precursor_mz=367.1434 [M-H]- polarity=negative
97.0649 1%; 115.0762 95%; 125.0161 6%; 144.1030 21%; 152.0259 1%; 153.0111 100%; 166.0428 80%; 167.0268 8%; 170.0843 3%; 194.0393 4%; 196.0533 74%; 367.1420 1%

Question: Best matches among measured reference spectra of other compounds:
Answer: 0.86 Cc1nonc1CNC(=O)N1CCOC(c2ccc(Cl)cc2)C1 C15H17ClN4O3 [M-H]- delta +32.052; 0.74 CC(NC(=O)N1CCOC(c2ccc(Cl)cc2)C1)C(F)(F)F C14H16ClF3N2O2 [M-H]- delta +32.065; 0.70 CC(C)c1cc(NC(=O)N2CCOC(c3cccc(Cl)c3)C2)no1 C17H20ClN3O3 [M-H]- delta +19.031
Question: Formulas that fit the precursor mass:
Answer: C18H25ClN2O4 (+1.1 ppm), C14H26FN2O6P (-1.6 ppm), C14H18F2N8O2 (-3.8 ppm); 83 CHNOPSFCl formulas within 10 ppm
Question: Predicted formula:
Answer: C18H25ClN2O4
Question: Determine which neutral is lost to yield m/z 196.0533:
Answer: C8H13NO3
Question: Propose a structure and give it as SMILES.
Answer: C1COC(c2cccc(Cl)c2)CN1C(=O)NCC(CC(C)C)C(=O)O
Question: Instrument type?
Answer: Bruker timsTOF Pro 2
Question: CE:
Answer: 40 eV
Question: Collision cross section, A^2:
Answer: 191.3
